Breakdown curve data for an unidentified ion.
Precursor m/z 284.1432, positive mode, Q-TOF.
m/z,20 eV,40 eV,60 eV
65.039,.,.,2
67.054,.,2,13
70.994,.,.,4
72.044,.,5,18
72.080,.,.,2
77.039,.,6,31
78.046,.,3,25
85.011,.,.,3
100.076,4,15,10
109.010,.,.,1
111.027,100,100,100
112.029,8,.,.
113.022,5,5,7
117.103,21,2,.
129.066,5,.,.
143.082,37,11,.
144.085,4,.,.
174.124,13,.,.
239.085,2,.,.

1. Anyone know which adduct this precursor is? [M+H]+
2. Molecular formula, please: C13H21N3O2S
3. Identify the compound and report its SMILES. Cc1ccc(CN(C)C(=O)NCCC(=O)N(C)C)s1
4. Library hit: N,N-dimethyl-3-({methyl[(5-methylthiophen-2-yl)methyl]carbamoyl}amino)propanamide
